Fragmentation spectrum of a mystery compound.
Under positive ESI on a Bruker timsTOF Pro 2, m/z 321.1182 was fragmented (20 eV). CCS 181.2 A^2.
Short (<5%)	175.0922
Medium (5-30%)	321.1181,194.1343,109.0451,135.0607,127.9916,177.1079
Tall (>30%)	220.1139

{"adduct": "[M+H]+", "formula": "C15H17FN4OS", "smiles": "O=C(Nc1nncs1)N1CCC(Cc2cccc(F)c2)CC1"}
